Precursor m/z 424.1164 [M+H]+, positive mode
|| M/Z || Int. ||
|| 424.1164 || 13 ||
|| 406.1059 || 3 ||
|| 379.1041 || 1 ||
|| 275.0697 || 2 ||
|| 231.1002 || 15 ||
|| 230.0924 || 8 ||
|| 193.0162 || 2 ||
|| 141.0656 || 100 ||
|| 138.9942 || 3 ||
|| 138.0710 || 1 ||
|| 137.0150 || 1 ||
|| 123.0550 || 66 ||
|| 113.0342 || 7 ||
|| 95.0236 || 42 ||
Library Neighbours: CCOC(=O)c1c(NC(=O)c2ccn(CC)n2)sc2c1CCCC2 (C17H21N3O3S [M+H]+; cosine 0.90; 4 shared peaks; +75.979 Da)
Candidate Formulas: C12H22N7O6PS (+0.3 ppm), C15H19F2N3O9 (+0.4 ppm), C17H23ClFNO8 (-1.2 ppm), C21H18ClN5O3 (-1.6 ppm); 105 CHNOPSFCl formulas within 5 ppm
Formula: C21H18ClN5O3
Fragments: 230.0924 C12H12N3O2+, 123.0550 C6H7N2O+, 95.0236 C4H3N2O+
Name: N-(4-{[5-(4-CHLOROPHENYL)-1,3,4-OXADIAZOL-2-YL]METHOXY}PHENYL)-1-ETHYL-1H-PYRAZOLE-3-CARBOXAMIDE
Smiles: CCn1ccc(C(=O)Nc2ccc(OCc3nnc(-c4ccc(Cl)cc4)o3)cc2)n1
Instrument: Orbitrap ID-X
Collision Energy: NCE 20/30/60 merged
